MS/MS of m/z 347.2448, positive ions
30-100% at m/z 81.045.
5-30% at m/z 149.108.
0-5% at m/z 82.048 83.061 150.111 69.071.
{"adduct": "[M+H]+", "formula": "C19H30N4O2", "fragments": "149.108 C9H13N2+, 81.045 C4H5N2+", "name": "1-cyclopentyl-3-{[(2S,4S)-4-methoxy-2-(pyrrolidine-1-carbonyl)pyrrolidin-1-yl]methyl}-1H-pyrazole", "smiles": "COC1CC(C(=O)N2CCCC2)N(Cc2ccn(C3CCCC3)n2)C1", "instrument": "Bruker timsTOF Pro 2", "collision_energy": "60 eV", "ccs": "186.0"}
